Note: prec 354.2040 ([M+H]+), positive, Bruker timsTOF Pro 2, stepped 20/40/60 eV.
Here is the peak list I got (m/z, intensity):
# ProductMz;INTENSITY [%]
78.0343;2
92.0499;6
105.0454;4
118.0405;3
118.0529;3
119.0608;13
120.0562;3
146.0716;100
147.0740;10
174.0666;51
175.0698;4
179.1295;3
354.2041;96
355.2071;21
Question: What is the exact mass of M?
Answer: 353.1964
Question: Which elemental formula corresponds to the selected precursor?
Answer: C18H24N7O+
Question: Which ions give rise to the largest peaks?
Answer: 174.0666 C9H8N3O+, 146.0716 C8H8N3+, 119.0608 C7H7N2+
Question: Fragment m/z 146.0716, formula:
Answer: C8H8N3+
Question: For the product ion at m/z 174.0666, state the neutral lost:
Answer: C9H16N4
Question: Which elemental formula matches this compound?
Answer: C18H23N7O
Question: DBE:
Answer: 11
Question: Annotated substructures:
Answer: amide, pyridine, piperidine, pyrazole
Question: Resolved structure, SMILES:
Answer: CCc1nc(C2CCN(C(=O)c3cc(C)nc4c3cnn4C)CC2)n[nH]1
